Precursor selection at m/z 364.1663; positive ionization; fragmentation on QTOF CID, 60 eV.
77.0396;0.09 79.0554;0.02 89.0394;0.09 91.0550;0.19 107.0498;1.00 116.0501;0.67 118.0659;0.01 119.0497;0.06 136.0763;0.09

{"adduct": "[M+H]+", "neutral_mass": "363.1583", "candidate_formulas": "C14H21N9OS (+0.1 ppm), C21H21N3O3 (+2.0 ppm), C18H23ClFN5 (-9.9 ppm); 71 CHNOPSFCl formulas within 10 ppm", "formula": "C21H21N3O3", "rdbe": "13", "smiles": "N#Cc1ccc(CN(C(=O)CNC(=O)Cc2ccc(O)cc2)C2CC2)cc1"}
